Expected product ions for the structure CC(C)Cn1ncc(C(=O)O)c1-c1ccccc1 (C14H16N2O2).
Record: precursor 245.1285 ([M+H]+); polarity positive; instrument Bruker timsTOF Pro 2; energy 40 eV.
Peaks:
strong (>30%): 171.056 [C10H7N2O+] 144.045
medium (5-30%): 116.050 77.039 [C6H5+]
weak (<5%): 115.055 128.050 [C9H6N+] 143.060 [C9H7N2+] 130.029 [C8H4NO+] 118.065 104.050 [C7H6N+]
